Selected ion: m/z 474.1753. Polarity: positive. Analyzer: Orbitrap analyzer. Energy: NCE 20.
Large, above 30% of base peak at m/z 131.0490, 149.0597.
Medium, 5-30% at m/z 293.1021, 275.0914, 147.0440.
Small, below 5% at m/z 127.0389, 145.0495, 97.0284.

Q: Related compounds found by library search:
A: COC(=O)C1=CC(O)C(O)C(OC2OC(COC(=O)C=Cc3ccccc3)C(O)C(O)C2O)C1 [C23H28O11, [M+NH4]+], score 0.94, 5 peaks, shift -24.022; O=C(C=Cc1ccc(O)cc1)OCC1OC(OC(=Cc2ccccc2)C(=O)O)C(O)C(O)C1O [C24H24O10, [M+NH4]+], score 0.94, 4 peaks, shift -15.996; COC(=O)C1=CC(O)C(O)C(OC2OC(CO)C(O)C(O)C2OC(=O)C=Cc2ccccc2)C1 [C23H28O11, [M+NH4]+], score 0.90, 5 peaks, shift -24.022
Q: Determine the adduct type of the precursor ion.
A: [M+NH4]+
Q: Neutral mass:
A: 456.1420
Q: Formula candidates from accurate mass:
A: C24H24O9 (-1.2 ppm), C17H21F5N4O5 (-3.8 ppm), C16H31ClF2O8S (+4.1 ppm); 160 CHNOPSFCl formulas within 5 ppm
Q: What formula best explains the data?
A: C24H24O9
Q: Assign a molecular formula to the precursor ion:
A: C24H28NO9+
Q: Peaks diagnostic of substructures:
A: 147.0440 = coumaroyl acylium
Q: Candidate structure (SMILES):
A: O=C(C=Cc1ccc(O)cc1)OCC1OC(OC(=O)C=Cc2ccccc2)C(O)C(O)C1O
